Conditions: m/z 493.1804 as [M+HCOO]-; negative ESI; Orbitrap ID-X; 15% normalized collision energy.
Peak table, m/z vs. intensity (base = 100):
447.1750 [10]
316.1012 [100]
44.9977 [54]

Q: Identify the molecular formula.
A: C26H28N2O3S
Q: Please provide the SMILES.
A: O=C(CC(c1ccccc1)c1ccccc1)NCCS(=O)(=O)N1CCc2ccccc2C1
